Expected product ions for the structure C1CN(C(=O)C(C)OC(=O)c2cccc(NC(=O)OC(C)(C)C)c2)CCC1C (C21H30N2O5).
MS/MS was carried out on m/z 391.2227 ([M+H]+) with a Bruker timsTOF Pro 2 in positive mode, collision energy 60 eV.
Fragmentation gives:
mz_values = np.array([80.0500,90.0342,92.0503,93.0339,98.0969,100.1123,108.0450,118.0292,120.0451,126.1283,136.0400,146.0251,164.0356])
intensity_values = np.array([14,11,35,2,7,3,38,7,31,7,94,33,100])
ann = ["C5H6N+","C6H4N+","C6H6N+","C6H5O+","C6H12N+","C6H14N+","C6H6NO+","C7H4NO+","C7H6NO+","C8H16N+","C7H6NO2+","C8H4NO2+","C8H6NO3+"]
Ion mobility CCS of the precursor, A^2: 207.4
